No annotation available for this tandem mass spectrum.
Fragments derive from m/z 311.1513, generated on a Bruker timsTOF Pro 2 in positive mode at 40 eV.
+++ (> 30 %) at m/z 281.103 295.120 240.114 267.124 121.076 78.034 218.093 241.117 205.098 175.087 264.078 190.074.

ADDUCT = [M+H]+
FORMULA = C17H18N4O2
SMILES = Cc1noc2nc(C(C)C)cc(C(=O)N(C)c3ccccn3)c12
